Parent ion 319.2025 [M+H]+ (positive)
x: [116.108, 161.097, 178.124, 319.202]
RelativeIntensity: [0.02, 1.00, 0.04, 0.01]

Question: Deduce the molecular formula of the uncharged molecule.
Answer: C18H26N2O3
Question: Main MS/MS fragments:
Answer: 178.124 C11H16NO+, 161.097 C11H13O+
Question: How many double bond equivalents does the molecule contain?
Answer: 7
Question: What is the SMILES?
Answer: COc1ccc(C(NC(=O)NCC2CCCOC2)C2CC2)cc1
Question: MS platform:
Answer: Bruker timsTOF Pro 2
Question: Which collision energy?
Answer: 20 eV
Question: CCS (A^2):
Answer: 178.9
